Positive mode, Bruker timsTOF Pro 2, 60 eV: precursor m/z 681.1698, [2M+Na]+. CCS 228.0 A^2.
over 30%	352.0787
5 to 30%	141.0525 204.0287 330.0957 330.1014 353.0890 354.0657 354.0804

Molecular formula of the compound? C15H17F2NO3S
Which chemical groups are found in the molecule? amide, sulfone, benzene ring, pyrrolidine, aryl fluoride
Please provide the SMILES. O=C(CCc1cc(F)ccc1F)N1CC2CCS(=O)(=O)C2C1
Which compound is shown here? (3aS,6aS)-5-[3-(2,5-difluorophenyl)propanoyl]-hexahydro-2H-1lambda6-thieno[2,3-c]pyrrole-1,1-dione
